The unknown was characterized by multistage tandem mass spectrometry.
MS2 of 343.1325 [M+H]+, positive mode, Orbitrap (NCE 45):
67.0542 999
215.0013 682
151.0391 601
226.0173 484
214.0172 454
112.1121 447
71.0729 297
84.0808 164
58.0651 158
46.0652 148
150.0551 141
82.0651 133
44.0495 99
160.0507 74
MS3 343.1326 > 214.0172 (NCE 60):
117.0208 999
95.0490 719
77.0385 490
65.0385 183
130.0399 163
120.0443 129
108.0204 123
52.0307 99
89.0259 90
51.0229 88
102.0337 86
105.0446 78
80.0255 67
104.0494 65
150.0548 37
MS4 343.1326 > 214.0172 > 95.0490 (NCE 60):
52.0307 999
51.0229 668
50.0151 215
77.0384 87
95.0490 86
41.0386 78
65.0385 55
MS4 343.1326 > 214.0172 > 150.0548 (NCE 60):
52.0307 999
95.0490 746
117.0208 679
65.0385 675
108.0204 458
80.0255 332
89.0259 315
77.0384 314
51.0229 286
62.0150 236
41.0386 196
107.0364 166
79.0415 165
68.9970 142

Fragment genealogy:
C15H23N2O5S+ -(C7H15NO)-> C8H8NO4S+ -(C2HNO3S)-> C6H7O+
{"formula": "C15H22N2O5S", "smiles": "COc1ccc(C(=O)O)c(S(=O)(=O)NCC2CC(N(C)C)C2)c1"}
